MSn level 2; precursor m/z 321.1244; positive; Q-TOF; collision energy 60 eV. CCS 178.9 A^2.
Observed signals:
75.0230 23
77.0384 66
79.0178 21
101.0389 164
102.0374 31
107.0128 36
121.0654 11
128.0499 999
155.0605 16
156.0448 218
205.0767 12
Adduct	[M+H]+
Neutral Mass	320.1161
Formula	C19H16N2O3
Precursor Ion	C19H17N2O3+
Diagnostic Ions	77.0384 = phenyl
Name	N-(3,4-dihydro-2H-1,5-benzodioxepin-7-yl)quinoline-8-carboxamide
Smiles	c1(C(=O)Nc2ccc3c(c2)OCCCO3)cccc2cccnc12
